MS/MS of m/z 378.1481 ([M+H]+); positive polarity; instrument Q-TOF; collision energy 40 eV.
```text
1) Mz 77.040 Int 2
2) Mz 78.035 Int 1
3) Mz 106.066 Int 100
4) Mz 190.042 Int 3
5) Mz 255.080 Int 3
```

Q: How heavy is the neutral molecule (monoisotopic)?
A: 377.1400
Q: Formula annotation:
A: C19H16FN7O
Q: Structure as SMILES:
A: O=C(Nc1ccn(CCc2ccncc2)n1)c1cnn(-c2ccc(F)cc2)n1
